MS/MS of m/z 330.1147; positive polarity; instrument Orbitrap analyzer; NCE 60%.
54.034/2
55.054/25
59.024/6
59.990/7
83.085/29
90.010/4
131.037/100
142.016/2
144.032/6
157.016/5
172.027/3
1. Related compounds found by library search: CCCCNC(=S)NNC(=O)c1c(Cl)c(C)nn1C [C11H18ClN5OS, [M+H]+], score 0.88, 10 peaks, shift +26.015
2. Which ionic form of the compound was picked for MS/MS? [M+H]+
3. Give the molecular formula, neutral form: C13H20ClN5OS
4. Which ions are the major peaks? 157.016 C6H6ClN2O+; 144.032 C5H7ClN3+; 131.037 C5H8ClN2+; 83.085 C6H11+; 59.990 CH2NS+; 59.024 CH3N2O+; 55.054 C4H7+
5. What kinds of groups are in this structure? amide, pyrazole, aryl chloride
6. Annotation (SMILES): Cc1nn(C)c(C(=O)NNC(=S)NC2CCCCC2)c1Cl
